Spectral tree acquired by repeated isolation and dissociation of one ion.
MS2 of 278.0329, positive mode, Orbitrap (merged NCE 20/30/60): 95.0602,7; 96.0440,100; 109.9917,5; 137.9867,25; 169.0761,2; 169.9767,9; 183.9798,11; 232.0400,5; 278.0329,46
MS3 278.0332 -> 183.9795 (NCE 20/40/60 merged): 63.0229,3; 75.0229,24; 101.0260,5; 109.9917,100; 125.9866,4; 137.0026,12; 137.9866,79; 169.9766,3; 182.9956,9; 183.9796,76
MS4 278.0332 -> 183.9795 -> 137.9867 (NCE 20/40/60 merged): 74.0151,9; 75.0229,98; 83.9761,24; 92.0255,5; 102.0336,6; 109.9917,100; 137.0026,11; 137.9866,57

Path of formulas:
C12H9ClN3O3+ -(C5H6N2)-> C7H3ClNO3+ -(NO2)-> C7H3ClO+
{"adduct": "[M+H]+", "formula": "C12H8ClN3O3", "class": "Benzoic acids and derivatives", "smiles": "O=C(Nc1ccncc1)c1cc([N+](=O)[O-])ccc1Cl"}
